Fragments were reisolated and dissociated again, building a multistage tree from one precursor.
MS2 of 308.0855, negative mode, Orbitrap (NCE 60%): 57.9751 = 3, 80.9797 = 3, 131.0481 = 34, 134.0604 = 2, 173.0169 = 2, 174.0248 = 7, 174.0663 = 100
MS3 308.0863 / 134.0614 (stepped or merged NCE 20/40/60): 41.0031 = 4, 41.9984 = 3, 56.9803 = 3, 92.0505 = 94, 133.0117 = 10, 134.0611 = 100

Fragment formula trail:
C17H14N3OS-, minus C9H6N2S gives C8H8NO-
Question: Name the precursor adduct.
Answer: [M-H]-
Question: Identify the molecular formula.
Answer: C17H15N3OS
Question: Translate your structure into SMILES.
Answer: N(C(C)=O)c1ccc(Nc2nc(-c3ccccc3)cs2)cc1
